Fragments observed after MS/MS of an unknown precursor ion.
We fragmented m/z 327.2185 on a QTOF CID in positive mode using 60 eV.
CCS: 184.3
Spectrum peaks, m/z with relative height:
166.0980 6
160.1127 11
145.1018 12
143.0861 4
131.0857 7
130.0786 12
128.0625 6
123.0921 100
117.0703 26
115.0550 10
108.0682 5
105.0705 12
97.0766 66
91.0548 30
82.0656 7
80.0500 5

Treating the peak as [M+H]+ leaves a neutral of 327.2185 - 1.0073 = 326.2112 Da.
Of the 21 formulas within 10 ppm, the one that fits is C19H26N4O (+1.7 ppm, RDBE 9).
Fragments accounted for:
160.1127 C11H14N+, loss of C8H13N3O
145.1018 C11H13+, loss of C8H14N4O
130.0786 C10H10+, loss of C9H17N4O
123.0921 C7H11N2+, loss of C12H16N2O
117.0703 C9H9+, loss of C10H18N4O
115.0550 C9H7+, loss of C10H20N4O
105.0705 C8H9+, loss of C11H18N4O
97.0766 C5H9N2+, loss of C14H18N2O
91.0548 C7H7+, loss of C12H20N4O; benzyl/tropylium
Result: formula C19H26N4O, SMILES c1(C2CCN(C(=O)NC(C)c3cnn(C)c3C)C2C)ccccc1
